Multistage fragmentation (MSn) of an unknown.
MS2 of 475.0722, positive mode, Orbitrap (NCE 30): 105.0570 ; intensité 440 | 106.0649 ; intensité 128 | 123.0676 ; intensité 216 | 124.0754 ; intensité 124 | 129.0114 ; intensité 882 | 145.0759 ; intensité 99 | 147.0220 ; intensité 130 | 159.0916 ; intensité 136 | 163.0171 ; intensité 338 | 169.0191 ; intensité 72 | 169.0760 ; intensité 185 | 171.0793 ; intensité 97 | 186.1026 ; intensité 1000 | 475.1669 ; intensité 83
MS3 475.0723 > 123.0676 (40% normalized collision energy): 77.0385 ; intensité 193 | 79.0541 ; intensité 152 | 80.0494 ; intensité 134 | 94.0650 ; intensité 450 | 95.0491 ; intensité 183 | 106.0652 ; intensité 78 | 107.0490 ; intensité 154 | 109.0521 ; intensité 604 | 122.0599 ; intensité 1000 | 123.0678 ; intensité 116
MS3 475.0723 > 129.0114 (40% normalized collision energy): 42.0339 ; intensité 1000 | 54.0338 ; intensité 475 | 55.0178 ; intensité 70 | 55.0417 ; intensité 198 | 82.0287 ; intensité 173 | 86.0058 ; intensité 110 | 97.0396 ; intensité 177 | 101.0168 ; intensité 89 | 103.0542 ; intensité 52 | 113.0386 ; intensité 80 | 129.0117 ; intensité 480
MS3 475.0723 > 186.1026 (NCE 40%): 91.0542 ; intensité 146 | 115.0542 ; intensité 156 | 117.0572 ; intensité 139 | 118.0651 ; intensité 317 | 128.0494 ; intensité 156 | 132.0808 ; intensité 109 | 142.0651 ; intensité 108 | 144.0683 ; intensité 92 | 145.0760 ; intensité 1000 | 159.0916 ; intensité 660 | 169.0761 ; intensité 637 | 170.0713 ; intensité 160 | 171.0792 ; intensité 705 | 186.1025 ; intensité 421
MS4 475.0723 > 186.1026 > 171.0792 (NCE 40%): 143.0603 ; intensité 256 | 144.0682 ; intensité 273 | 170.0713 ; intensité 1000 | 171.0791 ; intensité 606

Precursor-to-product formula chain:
C18H18F3N4O4S2+ -(C14H13F3N2O3S)-> C4H5N2OS+
Ion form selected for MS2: [M+H]+
Best-fit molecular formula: C18H17F3N4O4S2
Compound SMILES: Cc1ccc(NS(=O)(=O)c2ccn(C)n2)cc1S(=O)(=O)Nc1cccc(C(F)(F)F)c1
